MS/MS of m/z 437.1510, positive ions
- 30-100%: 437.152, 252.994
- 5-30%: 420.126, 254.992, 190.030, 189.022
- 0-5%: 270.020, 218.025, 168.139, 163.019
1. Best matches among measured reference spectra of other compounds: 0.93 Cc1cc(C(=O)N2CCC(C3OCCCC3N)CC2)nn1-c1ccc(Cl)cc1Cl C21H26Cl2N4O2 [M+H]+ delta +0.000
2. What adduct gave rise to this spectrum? [M+H]+
3. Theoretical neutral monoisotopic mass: 436.1433
4. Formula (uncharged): C21H26Cl2N4O2
5. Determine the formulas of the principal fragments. 420.126 C21H24Cl2N3O2+, 270.020 C11H10Cl2N3O+, 252.994 C11H7Cl2N2O+
6. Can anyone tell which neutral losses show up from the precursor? H3N (ammonia) to 420.126
7. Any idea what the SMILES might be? Cc1cc(C(=O)N2CCC(C3OCCCC3N)CC2)nn1-c1ccc(Cl)c(Cl)c1
8. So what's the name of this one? 2-{1-[1-(3,4-dichlorophenyl)-5-methyl-1H-pyrazole-3-carbonyl]piperidin-4-yl}oxan-3-amine
9. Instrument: Bruker timsTOF Pro 2
10. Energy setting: stepped 20/40/60 eV
11. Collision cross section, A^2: 212.2
